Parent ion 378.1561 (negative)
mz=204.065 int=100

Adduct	[M+HCOO]-
Formula	C18H23NO5
Class	Benzenoids > Benzene and substituted derivatives > Anilides
Smiles	COc1ccc(NC(=O)C2CC(=O)OC23CCOC(C)(C)C3)cc1
Instrument	Orbitrap ID-X
Collision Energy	NCE 20
